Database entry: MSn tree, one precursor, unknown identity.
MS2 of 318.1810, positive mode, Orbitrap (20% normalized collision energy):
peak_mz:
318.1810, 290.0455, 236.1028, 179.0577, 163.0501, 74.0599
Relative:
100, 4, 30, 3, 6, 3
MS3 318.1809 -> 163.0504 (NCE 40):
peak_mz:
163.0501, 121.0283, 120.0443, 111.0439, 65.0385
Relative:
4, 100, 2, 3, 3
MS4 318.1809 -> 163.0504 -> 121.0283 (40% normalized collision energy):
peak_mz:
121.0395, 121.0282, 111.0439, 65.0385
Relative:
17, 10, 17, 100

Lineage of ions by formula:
C17H24N3O3+ -(C9H17NO)-> C8H7N2O2+ -(CH2N2)-> C7H5O2+
adduct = [M+H]+
formula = C17H23N3O3
smiles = OC(CNC1CCCCC1)COc1ccc(-c2nnco2)cc1
